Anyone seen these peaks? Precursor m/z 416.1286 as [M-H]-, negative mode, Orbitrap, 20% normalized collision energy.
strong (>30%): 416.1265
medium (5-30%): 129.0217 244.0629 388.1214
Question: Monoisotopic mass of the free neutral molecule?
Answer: 417.1356
Question: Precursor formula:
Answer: C23H19ClN5O-
Question: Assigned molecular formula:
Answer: C23H20ClN5O
Question: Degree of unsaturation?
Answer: 16
Question: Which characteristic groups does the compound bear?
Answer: amide; benzene ring; pyridine; pyrazole; aryl chloride
Question: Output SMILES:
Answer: Cc1nn(Cc2cccc(C(=O)NN=Cc3cccc4cccnc34)c2)c(C)c1Cl
